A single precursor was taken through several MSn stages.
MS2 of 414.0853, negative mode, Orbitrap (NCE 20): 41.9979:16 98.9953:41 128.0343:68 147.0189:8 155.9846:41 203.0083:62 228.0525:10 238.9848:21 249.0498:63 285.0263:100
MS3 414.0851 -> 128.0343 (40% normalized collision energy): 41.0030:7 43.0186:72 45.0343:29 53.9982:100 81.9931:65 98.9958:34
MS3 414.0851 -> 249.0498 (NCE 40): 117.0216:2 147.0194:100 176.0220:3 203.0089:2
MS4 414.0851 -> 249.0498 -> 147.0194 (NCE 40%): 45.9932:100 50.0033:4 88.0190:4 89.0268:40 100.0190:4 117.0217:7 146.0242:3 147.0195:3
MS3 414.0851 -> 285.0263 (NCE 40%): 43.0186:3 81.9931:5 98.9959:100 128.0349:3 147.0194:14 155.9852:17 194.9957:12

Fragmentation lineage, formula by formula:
C20H17ClN3O5- -(C9H8ClN)-> C11H9N2O5- -(C4H6O3)-> C7H3N2O2-
C20H17ClN3O5- -(C9H7N)-> C11H10ClN2O5-
ADDUCT	[M-H]-
FORMULA	C20H18ClN3O5
CLASS	Benzenoids > Benzene and substituted derivatives > Benzoic acids and derivatives
SMILES	CCOC(=O)C(Cc1c[nH]c2ccccc12)NC(=O)c1ccc([N+](=O)[O-])cc1Cl
NAME	ethyl 2-[(2-chloro-4-nitrophenyl)carbonylamino]-3-indol-3-ylpropanoate
